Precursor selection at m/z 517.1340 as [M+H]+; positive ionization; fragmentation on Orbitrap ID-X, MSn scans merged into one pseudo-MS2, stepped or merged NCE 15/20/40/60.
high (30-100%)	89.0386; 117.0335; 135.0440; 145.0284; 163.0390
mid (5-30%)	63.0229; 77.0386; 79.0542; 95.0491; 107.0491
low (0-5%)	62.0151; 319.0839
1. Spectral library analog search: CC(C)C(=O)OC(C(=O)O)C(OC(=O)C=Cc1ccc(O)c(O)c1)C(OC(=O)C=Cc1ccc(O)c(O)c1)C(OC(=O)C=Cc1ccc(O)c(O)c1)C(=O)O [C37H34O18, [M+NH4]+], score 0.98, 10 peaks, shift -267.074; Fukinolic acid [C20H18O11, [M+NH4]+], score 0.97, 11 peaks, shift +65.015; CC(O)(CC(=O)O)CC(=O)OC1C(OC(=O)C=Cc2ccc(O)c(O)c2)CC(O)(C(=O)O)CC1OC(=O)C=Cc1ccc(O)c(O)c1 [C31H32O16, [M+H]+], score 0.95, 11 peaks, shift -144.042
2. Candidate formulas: C25H24O12 (-0.1 ppm), C38H16N2O (+0.9 ppm), C22H27ClF5O4P (+2.2 ppm), C16H29ClF4N4O4S2 (+2.4 ppm), C24H28ClF2O6P (-2.5 ppm); 289 CHNOPSFCl formulas within 5 ppm
3. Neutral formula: C25H24O12
4. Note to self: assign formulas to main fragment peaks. 163.0390 C9H7O3+; 145.0284 C9H5O2+; 135.0440 C8H7O2+; 117.0335 C8H5O+; 89.0386 C7H5+
5. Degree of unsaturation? 14
6. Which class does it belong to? Organic oxygen compounds > Organooxygen compounds > Alcohols and polyols
7. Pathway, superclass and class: Shikimates and Phenylpropanoids / Phenylpropanoids (C6-C3) / Cinnamic acids and derivatives
8. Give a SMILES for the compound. O=C(C=Cc1ccc(O)c(O)c1)OC1CC(OC(=O)C=Cc2ccc(O)c(O)c2)(C(=O)O)CC(O)C1O
9. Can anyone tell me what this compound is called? Cynarin
10. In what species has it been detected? Echinacea angustifolia, Cynara cardunculus, Echinacea purpurea and others
